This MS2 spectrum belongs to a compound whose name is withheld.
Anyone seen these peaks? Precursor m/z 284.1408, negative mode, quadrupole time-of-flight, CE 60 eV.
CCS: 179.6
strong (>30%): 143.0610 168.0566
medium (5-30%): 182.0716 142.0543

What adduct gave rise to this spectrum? [M-H]-. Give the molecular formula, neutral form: C16H19N3O2. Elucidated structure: c1(-c2ccccc2)nc(C(=O)NCC2(O)CCCC2)c[nH]1.
